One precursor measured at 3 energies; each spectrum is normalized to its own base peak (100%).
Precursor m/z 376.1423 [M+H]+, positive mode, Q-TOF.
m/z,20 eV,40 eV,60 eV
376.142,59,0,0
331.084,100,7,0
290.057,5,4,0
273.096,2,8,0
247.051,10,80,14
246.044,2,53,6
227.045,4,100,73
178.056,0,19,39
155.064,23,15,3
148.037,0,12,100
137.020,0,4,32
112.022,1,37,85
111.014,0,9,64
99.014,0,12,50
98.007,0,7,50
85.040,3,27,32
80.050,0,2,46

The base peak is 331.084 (C13H14F3N4OS+) when the collision energy is low and 148.037 (C6H5F3N+) when it is high.
Which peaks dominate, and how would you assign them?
331.084 C13H14F3N4OS+; 247.051 C10H10F3N2S+; 227.045 C10H9F2N2S+; 155.064 C7H11N2S+; 148.037 C6H5F3N+; 112.022 C5H6NS+; 99.014 C4H5NS+; 85.040 C3H5N2O+
Composition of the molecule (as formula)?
C15H20F3N5OS
Proposed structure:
Cc1noc(C2(C(F)(F)F)CCN(Cc3ncc(CN(C)C)s3)C2)n1
